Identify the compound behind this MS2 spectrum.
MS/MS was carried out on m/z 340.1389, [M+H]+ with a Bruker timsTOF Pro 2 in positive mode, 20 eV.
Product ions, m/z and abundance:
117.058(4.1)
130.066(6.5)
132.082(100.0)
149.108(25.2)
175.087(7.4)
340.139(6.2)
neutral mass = 339.1307
precursor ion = C15H17F3N5O+
fragments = 175.087 C10H11N2O+
formula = C15H16F3N5O
rdbe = 9
groups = urea; pyridine; pyrazole; trifluoromethyl
smiles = Cn1cc(NC(=O)NC(c2ccccn2)C2CC2)c(C(F)(F)F)n1
name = 1-[cyclopropyl(pyridin-2-yl)methyl]-3-[1-methyl-3-(trifluoromethyl)-1H-pyrazol-4-yl]urea
